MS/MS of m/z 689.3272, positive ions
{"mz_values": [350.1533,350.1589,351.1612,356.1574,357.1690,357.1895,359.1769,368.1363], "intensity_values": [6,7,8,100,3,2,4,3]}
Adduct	[2M+Na]+
Formula	C17H23N3O4
Instrument	Bruker timsTOF Pro 2
Collision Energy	20 eV
